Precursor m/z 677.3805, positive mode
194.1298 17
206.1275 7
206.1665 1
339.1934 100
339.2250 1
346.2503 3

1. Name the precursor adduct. [2M+H]+
2. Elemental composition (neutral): C18H22N6O
3. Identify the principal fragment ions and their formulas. 339.1934 C18H23N6O+; 206.1275 C11H16N3O+; 194.1298 C10H16N3O+
4. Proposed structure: Cc1ccc(C#N)c(NCC2CCC(=O)N(C)C2c2cnn(C)c2)n1
5. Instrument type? Bruker timsTOF Pro 2
6. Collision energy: 20 eV
7. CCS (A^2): 263.2
